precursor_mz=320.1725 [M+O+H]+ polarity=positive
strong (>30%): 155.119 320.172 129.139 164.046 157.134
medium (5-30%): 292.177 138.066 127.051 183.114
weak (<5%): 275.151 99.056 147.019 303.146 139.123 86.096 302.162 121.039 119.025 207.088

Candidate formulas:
C12H22FN5O3 (-1.2 ppm), C15H21N5O2 (+2.6 ppm), C12H25ClF3N3 (+4.6 ppm), C10H22ClN9 (+5.4 ppm); 14 CHNOPSFCl formulas within 10 ppm
What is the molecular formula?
C15H21N5O2
Main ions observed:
292.177 C14H22N5O2+; 275.151 C14H19N4O2+; 164.046 C7H6N3O2+; 155.119 C8H15N2O+; 147.019 C7H3N2O2+; 138.066 C6H8N3O+; 99.056 C4H7N2O+
Compound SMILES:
CCn1cc(OC2CCCC2NC(=O)c2cncn2C)cn1
Name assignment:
N-[(1S,2R)-2-[(1-ethyl-1H-pyrazol-4-yl)oxy]cyclopentyl]-1-methyl-1H-imidazole-5-carboxamide
Which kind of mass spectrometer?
Bruker timsTOF Pro 2
Which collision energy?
20 eV
CCS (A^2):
179.9
